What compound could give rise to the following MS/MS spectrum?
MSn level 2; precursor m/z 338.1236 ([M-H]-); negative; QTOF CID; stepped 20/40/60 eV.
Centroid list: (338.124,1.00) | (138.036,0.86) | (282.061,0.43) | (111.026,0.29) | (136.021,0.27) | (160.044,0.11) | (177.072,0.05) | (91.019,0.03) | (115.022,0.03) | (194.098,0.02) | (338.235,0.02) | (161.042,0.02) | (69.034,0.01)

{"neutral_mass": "339.1304", "precursor_ion": "C17H21FNO3S-", "fragments": "282.061 C13H13FNO3S-; 177.072 C11H10FO-; 160.044 C6H10NO2S-; 138.036 C7H5FNO-; 136.021 C7H3FNO-; 115.022 C5H7OS-; 111.026 C6H4FO-; 91.019 C6H3O-", "formula": "C17H22FNO3S", "rdbe": "7", "groups": "amide, alcohol, thioether, benzene ring, aryl fluoride", "smiles": "CC1(C)CC(NC(=O)C2(O)CCSCC2)c2ccc(F)cc2O1"}
